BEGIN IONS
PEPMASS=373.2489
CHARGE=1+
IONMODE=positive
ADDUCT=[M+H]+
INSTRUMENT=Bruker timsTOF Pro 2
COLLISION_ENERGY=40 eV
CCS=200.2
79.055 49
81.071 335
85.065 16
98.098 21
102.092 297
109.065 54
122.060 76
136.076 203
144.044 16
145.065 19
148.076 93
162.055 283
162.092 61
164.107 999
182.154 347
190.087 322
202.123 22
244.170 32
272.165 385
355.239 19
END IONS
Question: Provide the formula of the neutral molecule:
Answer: C22H32N2O3
Question: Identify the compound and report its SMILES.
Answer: CC1CCN(C(=O)C2CCC(NC(=O)C(C)(C)C)CC2)c2c(O)cccc21
